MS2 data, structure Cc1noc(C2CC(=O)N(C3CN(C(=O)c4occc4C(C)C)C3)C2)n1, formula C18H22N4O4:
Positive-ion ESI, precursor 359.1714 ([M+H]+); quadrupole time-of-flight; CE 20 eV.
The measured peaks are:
strong (>30%): 137.0604 206.0931 224.1035 359.1714
medium (5-30%): 180.0775 192.1027 205.1092
weak (<5%): 151.0508 166.0871 194.0933 249.0987 341.1618
Ion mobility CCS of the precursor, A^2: 189.0
